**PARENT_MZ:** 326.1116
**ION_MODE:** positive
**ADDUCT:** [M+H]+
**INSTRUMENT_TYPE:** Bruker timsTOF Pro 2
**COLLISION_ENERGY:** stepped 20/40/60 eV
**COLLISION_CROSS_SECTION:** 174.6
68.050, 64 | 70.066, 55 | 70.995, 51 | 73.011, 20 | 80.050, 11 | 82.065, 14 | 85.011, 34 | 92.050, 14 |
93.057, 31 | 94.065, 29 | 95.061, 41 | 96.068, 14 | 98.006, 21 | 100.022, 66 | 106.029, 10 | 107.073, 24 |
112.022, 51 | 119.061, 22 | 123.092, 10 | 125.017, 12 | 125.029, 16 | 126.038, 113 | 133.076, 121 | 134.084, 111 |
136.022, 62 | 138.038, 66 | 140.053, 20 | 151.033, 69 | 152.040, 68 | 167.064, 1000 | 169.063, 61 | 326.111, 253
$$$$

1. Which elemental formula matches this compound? C13H19N5OS2
2. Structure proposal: CCCn1c(O)nnc1SCc1csc(N(C)C2CC2)n1
